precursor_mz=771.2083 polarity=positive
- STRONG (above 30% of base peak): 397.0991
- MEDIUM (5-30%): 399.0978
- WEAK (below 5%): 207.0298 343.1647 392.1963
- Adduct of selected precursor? [2M+Na]+
- Formula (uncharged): C19H19FN2O3S
- Instrument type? Bruker timsTOF Pro 2
- Energy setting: stepped 20/40/60 eV
- CCS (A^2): 244.2
